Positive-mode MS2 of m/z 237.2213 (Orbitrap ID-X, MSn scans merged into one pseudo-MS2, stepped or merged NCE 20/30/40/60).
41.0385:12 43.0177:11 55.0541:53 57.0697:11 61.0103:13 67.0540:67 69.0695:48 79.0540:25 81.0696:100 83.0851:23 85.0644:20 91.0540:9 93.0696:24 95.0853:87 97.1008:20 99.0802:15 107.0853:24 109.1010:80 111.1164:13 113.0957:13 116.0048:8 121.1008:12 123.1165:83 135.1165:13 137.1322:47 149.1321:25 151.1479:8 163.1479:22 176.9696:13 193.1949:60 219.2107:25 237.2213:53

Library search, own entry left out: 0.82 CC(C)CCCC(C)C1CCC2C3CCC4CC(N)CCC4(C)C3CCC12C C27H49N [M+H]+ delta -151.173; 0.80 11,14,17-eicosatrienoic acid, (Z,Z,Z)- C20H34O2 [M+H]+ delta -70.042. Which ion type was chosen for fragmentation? [M+H-H2O]+. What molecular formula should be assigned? C16H30O2. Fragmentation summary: 123.1165 C9H15+; 109.1010 C8H13+; 95.0853 C7H11+; 81.0696 C6H9+; 67.0540 C5H7+. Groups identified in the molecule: alcohol. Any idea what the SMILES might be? C1(C)(C)CCCC2(C)C1CCC(C)(O)C2CCO. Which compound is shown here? Ambroxdiol.
